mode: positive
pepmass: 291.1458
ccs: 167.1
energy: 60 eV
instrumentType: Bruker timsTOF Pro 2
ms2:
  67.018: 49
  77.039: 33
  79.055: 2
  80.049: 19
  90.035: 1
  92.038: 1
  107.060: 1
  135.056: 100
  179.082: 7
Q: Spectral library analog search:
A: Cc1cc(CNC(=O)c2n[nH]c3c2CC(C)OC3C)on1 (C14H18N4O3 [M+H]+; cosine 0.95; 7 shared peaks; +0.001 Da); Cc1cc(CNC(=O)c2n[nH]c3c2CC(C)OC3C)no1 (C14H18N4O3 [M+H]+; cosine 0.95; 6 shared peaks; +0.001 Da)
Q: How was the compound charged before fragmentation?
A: [M+H]+
Q: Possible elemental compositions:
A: C9H21F3N4OS (-1.0 ppm), C14H18N4O3 (+2.2 ppm), C12H20F2N4S (+2.9 ppm), C9H19ClN8O (+5.1 ppm); 18 CHNOPSFCl formulas within 10 ppm
Q: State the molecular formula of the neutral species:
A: C14H18N4O3
Q: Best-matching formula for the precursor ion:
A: C14H19N4O3+
Q: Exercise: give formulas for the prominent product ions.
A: 179.082 C9H11N2O2+, 135.056 C7H7N2O+, 67.018 C4H3O+
Q: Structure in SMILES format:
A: CC1Cc2c(C(=O)N(C)Cc3ccon3)n[nH]c2C(C)O1
